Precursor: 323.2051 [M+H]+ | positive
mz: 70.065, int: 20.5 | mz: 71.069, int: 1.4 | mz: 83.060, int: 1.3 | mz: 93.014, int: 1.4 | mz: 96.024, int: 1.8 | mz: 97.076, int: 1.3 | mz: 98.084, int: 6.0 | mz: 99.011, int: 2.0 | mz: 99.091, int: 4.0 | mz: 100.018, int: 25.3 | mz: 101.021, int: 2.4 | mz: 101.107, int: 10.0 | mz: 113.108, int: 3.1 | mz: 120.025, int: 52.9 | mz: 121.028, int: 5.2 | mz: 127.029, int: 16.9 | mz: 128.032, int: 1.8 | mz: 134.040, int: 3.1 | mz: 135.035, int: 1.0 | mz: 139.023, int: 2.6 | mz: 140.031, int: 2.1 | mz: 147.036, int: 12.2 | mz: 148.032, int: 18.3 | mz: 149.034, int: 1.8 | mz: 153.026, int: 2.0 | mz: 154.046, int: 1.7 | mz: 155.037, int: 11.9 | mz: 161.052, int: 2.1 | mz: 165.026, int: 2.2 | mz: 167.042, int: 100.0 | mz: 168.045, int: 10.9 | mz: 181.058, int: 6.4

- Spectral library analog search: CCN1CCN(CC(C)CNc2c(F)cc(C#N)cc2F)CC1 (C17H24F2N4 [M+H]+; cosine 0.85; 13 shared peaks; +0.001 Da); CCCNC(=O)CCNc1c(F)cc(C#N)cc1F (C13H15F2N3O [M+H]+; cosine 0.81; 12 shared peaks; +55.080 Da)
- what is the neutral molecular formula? C17H24F2N4
- Major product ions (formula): 181.058 C9H7F2N2+; 167.042 C8H5F2N2+; 147.036 C8H4FN2+; 127.029 C8H3N2+; 120.025 C7H3FN+; 101.107 C5H13N2+; 100.018 C7H2N+; 70.065 C4H8N+
- Give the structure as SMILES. c1(F)cc(C#N)cc(F)c1NCC(C(C)C)N1CCN(C)CC1
- Exam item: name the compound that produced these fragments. 3,5-difluoro-4-{[3-methyl-2-(4-methylpiperazin-1-yl)butyl]amino}benzonitrile
- Instrument: Bruker timsTOF Pro 2
- CE: 60 eV
- Collision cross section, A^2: 178.5
